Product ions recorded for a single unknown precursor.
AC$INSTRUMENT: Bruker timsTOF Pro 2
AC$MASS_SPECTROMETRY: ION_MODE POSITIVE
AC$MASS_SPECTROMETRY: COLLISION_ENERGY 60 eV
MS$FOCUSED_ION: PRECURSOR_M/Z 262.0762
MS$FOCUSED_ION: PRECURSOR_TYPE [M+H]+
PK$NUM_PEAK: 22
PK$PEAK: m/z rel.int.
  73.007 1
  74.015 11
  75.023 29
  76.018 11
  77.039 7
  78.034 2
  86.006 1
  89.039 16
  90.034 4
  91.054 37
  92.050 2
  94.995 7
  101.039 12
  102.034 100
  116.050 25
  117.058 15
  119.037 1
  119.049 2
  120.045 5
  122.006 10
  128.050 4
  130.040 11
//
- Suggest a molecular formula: C11H11N5OS
- Annotated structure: Cn1nnnc1SCCOc1ccc(C#N)cc1
